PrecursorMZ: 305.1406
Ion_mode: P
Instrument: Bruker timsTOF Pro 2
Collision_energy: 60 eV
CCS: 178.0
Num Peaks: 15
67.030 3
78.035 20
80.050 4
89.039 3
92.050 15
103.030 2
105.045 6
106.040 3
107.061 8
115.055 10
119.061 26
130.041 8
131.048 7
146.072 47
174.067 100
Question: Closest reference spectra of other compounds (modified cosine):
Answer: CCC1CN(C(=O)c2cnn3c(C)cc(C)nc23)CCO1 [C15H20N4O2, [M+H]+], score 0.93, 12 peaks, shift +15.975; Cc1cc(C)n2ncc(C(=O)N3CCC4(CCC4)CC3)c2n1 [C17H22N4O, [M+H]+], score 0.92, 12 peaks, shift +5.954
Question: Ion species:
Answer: [M+H]+
Question: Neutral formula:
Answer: C18H16N4O
Question: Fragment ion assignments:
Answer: 174.067 C9H8N3O+; 146.072 C8H8N3+; 115.055 C9H7+
Question: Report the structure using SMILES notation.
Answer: C#Cc1cccc(CNC(=O)c2cnn3c(C)cc(C)nc23)c1
